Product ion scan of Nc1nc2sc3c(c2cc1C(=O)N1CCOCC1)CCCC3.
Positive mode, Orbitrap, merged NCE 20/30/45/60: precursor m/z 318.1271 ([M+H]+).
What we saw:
Dominant: [176.053	231.059	318.127]
Intermediate: [203.064]
